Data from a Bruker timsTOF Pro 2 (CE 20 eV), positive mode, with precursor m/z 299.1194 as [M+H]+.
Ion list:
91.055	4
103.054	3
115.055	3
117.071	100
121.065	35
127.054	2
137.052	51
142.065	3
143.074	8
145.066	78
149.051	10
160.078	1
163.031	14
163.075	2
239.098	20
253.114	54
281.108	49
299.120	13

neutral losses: H2O (water) to 281.108
formula: C17H15FN2O2
smiles: OC(Cc1ccccc1)Cc1nc(-c2ccc(F)cc2)no1
